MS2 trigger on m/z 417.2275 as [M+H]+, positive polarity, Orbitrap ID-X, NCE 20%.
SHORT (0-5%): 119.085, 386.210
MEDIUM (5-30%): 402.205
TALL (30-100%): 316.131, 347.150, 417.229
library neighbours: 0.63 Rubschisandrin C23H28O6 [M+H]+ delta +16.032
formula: C24H32O6
np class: Shikimates and Phenylpropanoids / Lignans / Dibenzocyclooctadienes lignans
groups: methoxy; benzene ring
name: schisandrin A
smiles: c1(OC)cc2c(c(OC)c1OC)-c1c(cc(OC)c(OC)c1OC)CC(C)C(C)C2
